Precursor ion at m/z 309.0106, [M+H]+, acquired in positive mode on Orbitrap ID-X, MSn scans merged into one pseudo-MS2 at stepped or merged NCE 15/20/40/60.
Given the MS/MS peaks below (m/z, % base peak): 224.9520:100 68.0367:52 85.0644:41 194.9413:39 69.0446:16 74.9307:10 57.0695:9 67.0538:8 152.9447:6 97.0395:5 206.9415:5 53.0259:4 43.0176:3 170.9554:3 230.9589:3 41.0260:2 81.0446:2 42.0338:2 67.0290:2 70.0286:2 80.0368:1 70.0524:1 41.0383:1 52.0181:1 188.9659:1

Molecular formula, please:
C9H13IN2O2
Best-matching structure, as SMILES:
c1c(CO)c(I)nn1C1CCCCO1
